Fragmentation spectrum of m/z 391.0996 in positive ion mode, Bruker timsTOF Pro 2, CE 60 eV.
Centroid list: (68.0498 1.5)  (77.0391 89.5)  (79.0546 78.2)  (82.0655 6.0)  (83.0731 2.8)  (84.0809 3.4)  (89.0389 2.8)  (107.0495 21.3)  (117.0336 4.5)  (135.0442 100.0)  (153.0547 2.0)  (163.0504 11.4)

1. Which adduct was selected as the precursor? [M+H]+
2. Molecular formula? C15H22N2O6S2
3. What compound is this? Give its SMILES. Cc1cc(S(=O)(=O)N2CCCC(S(=O)(=O)N(C)C)C2)ccc1C(=O)O
4. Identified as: 4-{[3-(dimethylsulfamoyl)piperidin-1-yl]sulfonyl}-2-methylbenzoic acid
